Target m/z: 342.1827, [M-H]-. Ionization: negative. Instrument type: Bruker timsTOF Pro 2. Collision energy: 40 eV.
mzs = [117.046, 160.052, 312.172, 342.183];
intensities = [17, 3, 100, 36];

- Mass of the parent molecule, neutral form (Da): 343.1896
- Which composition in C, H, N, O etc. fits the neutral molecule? C19H25N3O3
- What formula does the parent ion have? C19H24N3O3-
- Candidate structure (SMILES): O=C(NC1CCOC2(CCCCC2)C1)c1ccc2[nH]c(CO)nc2c1
